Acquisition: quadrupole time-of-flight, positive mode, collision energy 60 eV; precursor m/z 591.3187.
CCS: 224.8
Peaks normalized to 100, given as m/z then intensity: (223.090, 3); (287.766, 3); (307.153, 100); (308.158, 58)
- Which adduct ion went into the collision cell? [2M+Na]+
- What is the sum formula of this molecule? C16H20N4O
- Main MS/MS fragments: 307.153 C16H20N4NaO+
- Ring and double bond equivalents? 9
